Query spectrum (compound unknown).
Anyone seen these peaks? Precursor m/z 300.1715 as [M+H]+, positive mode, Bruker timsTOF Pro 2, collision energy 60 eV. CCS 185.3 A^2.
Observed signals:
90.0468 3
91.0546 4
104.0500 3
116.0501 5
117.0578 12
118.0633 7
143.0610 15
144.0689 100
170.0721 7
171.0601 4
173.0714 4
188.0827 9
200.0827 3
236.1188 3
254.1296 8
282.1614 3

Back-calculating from [M+H]+, 300.1715 - 1.0073 yields a neutral mass of 299.1642 Da.
Candidate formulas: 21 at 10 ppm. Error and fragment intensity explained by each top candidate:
C10H21N9S +0.5 ppm, 67%
C17H21N3O2 +2.8 ppm, 93%
C10H18FN9O +8.0 ppm, 74%
C12H19F2N7 -9.3 ppm, 68%
Since C17H21N3O2 explains more fragment intensity than any rival, it was chosen (+2.8 ppm, RDBE 9).
Assigned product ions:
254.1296 C15H16N3O+, loss of C2H6O
188.0827 C10H10N3O+, loss of C7H12O
144.0689 C9H8N2+, loss of C8H14NO2
143.0610 C9H7N2+, loss of C8H15NO2
117.0578 C8H7N+, loss of C9H15N2O2
Bond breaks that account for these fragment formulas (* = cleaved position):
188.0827 *NC(=O)c1ccc(-n2ccnc2)cc1
144.0689 *c1ccc(-n2ccnc2)cc1
143.0610 *c1ccc(-n2ccnc2)cc1
With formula C17H21N3O2, the structure that explains the spectrum is O=C(NCC1(O)CCCCC1)c1ccc(-n2ccnc2)cc1.
